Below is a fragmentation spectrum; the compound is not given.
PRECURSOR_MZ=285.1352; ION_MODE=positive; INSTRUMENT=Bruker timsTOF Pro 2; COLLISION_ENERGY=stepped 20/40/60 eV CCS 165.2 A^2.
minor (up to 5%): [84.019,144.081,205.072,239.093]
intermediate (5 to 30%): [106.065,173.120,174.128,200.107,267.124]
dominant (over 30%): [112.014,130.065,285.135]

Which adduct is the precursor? [M+H]+. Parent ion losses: H2O (water) to 267.124. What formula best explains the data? C15H16N4O2. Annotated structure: O=C(c1nc(=O)[nH][nH]1)N1CC2(CCCC2)c2ccccc21.
